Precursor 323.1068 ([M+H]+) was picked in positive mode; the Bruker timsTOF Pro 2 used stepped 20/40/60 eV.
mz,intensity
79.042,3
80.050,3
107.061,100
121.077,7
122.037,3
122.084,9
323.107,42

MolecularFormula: C15H18N2O4S. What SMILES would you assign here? CCN(c1cccnc1)S(=O)(=O)c1cccc(OC)c1OC.
